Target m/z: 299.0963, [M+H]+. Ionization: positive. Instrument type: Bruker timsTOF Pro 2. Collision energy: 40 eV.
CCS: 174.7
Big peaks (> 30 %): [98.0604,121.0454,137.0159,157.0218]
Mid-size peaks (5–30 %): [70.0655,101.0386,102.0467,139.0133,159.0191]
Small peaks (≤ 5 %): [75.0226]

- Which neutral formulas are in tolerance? C15H14N4OS (+0.6 ppm), C10H17F2N2O4P (-1.3 ppm), C14H16ClFN2O2 (+2.0 ppm), C8H19N4O4PS (+8.6 ppm); 44 CHNOPSFCl formulas within 10 ppm
- Anyone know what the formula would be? C14H16ClFN2O2
- Assigned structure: CC(NC(=O)C1CCCC(=O)N1)c1cc(Cl)ccc1F
- Molecule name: (2R)-N-[(1R)-1-(5-chloro-2-fluorophenyl)ethyl]-6-oxopiperidine-2-carboxamide
